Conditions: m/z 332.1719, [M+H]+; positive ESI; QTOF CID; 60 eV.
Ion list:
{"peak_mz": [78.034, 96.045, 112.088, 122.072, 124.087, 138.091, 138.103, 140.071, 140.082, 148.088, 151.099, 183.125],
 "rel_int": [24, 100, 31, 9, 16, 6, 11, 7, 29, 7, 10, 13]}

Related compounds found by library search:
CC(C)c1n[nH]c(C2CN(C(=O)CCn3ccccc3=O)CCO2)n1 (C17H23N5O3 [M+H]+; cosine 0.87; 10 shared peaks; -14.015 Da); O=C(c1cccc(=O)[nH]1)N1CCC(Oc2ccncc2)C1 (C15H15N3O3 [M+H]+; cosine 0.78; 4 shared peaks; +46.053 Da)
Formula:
C16H21N5O3
What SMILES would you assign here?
CCc1n[nH]c(C2CN(C(=O)CCn3ccccc3=O)CCO2)n1
